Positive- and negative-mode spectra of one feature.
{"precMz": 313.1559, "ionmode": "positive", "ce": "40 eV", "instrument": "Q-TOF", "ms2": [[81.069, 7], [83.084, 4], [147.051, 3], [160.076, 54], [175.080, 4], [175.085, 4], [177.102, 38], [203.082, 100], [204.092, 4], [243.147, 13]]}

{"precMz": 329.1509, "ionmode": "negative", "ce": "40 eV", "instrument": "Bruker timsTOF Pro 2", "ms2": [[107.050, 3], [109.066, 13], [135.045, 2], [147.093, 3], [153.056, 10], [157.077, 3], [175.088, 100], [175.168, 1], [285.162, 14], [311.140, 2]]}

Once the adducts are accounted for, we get 330.1592 from 313.1559 as [M+H-H2O]+; 330.1582 from 329.1509 as [M-H]-.
Formula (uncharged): C18H22N2O4
What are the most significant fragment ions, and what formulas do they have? from the [M+H-H2O]+ precursor, 243.147 C15H19N2O+; 203.082 C11H11N2O2+; 177.102 C10H13N2O+; 160.076 C10H10NO+; 81.069 C6H9+
Structure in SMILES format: O=C(CC1(C(=O)O)CCCC1)Nc1cccc(N2CCCC2=O)c1
Identity: 1-({[3-(2-oxopyrrolidin-1-yl)phenyl]carbamoyl}methyl)cyclopentane-1-carboxylic acid
